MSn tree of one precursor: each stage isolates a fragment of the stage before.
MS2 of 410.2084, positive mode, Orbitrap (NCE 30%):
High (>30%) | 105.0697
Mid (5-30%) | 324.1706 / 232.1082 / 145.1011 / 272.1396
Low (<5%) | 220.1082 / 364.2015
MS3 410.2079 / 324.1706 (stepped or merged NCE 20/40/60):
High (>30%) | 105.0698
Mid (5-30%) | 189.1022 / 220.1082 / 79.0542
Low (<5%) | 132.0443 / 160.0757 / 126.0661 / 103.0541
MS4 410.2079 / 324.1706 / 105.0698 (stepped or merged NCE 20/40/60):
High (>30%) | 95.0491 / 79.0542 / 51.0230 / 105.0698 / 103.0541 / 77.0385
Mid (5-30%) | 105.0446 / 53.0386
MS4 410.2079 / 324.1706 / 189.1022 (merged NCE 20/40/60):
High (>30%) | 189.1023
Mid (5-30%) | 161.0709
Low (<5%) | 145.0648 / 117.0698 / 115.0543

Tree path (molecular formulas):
C23H28N3O4+, minus C4H6O2 gives C19H22N3O2+, minus C11H13N3O2 gives C8H9+
{"adduct": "[M+H]+", "formula": "C23H27N3O4", "smiles": "O(c1ccc(CCCc2nn(Cc3ccc(C)cc3)c(=O)[nH]2)cc1)C(C)(C)C(=O)O"}
